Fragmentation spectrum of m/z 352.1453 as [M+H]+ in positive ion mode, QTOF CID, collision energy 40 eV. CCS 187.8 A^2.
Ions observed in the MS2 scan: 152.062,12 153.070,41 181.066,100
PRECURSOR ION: C23H18N3O+
FRAGMENTS: 181.066 C13H9O+, 153.070 C12H9+, 152.062 C12H8+
FORMULA: C23H17N3O
RDBE: 17
SMILES: n1ccccc1N(C(=O)c1ccc(-c2ccccc2)cc1)c1ccccn1
NAME: N,N-bis(pyridin-2-yl)-[1,1'-biphenyl]-4-carboxamide
